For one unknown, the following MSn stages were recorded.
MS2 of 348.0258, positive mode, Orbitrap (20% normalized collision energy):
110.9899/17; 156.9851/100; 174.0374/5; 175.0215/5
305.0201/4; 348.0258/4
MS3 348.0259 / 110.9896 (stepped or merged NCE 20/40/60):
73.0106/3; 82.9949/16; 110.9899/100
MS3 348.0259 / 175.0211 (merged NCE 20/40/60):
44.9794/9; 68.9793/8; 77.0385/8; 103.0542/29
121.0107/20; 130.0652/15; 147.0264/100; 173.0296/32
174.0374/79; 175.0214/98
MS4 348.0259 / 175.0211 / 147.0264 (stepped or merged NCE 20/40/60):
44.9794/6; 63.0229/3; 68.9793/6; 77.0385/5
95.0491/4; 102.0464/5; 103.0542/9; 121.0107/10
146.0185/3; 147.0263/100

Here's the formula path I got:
C17H12ClFNO2S+, minus C7H5ClFNO gives C10H7OS+, minus CO gives C9H7S+
Adduct: [M+H-H2O]+
Formula: C17H13ClFNO3S
Smiles: O=C(NCC(O)c1ccc(-c2ccsc2)o1)c1c(F)cccc1Cl
